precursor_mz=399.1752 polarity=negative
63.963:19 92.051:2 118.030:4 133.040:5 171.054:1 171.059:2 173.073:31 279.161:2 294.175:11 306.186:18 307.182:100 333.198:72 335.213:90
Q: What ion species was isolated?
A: [M-H]-
Q: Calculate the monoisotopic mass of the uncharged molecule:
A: 400.1821
Q: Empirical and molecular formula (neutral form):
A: C22H28N2O3S
Q: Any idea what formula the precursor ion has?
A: C22H27N2O3S-
Q: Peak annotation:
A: 335.213 C22H27N2O-, 333.198 C22H25N2O-, 307.182 C20H23N2O-, 173.073 C10H9N2O-, 63.963 O2S-
Q: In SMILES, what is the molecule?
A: CC(C)c1ccc(C(=O)Nc2ccc(N3CCCS3(=O)=O)cc2)c(C(C)C)c1
Q: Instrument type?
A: Bruker timsTOF Pro 2
Q: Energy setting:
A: 40 eV
Q: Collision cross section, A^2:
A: 214.7
